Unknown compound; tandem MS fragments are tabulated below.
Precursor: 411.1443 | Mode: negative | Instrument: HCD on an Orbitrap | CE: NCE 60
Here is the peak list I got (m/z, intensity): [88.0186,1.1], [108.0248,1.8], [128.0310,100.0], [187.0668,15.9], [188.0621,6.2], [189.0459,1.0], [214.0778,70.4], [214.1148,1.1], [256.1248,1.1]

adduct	[M-H]-
precursor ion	C22H18F3N4O-
formula	C22H19F3N4O
smiles	c1(N2CCCC(C(=O)Nc3cc(F)cc(F)c3)C2)ccnc(-c2ccc(F)cc2)n1
